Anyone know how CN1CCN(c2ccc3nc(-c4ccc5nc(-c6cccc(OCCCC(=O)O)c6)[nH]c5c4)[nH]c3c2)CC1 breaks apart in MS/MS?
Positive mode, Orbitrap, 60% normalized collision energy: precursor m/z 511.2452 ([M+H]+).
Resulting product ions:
- 58.065 0.28
- 70.065 0.30
- 72.081 0.19
- 337.132 0.14
- 339.149 0.25
- 367.143 0.14
- 368.152 0.18
- 396.207 1.00
- 424.202 0.30
- 425.210 0.25
- 454.189 0.19
- 511.247 0.29
